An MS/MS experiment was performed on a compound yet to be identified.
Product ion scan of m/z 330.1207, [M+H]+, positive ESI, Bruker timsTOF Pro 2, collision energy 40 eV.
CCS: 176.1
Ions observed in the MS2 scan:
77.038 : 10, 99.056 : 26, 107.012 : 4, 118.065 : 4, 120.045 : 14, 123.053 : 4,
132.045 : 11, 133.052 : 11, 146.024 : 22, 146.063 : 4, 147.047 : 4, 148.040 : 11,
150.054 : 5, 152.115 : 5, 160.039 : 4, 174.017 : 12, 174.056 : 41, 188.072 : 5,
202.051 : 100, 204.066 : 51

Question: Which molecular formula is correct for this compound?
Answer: C15H15N5O4
Question: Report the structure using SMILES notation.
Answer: N1CCN(C(=O)c2cn(-c3ccc4c(c3)OCCO4)nn2)CC1=O
